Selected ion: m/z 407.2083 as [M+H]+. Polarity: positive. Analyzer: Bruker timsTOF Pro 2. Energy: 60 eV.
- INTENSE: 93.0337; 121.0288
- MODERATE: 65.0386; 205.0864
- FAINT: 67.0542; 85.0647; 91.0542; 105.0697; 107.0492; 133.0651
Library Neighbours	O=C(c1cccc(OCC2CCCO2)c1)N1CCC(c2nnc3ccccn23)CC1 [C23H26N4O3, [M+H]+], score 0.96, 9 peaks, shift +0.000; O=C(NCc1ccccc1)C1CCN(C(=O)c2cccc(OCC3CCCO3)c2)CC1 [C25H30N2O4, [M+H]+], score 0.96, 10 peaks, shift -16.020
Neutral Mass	406.2005
Candidate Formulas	C23H26N4O3 (+1.3 ppm), C15H31ClN8OS (-4.9 ppm), C12H26N10O6 (-6.5 ppm), C20H36Cl2N2S (+8.4 ppm); 98 CHNOPSFCl formulas within 10 ppm
Formula	C23H26N4O3
Fragments	205.0864 C12H13O3+, 121.0288 C7H5O2+, 93.0337 C6H5O+, 85.0647 C5H9O+, 65.0386 C5H5+
Smiles	O=C(c1cccc(OCC2CCCO2)c1)N1CCCC(c2nnc3ccccn23)C1
Name	1-{3-[(oxolan-2-yl)methoxy]benzoyl}-3-{[1,2,4]triazolo[4,3-a]pyridin-3-yl}piperidine
